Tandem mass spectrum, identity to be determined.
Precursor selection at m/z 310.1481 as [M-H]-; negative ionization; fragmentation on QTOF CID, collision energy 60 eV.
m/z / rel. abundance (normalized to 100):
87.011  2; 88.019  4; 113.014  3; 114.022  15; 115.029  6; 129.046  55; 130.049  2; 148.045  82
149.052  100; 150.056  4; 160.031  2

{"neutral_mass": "311.1546", "precursor_ion": "C17H17FN5-", "fragments": "149.052 C8H6FN2-; 148.045 C8H5FN2-; 129.046 C8H5N2-", "formula": "C17H18FN5", "smiles": "CCc1ncc2c(n1)CN(Cc1nc3c(F)cccc3[nH]1)CC2", "name": "2-({2-ethyl-5H,6H,7H,8H-pyrido[3,4-d]pyrimidin-7-yl}methyl)-4-fluoro-1H-1,3-benzodiazole"}
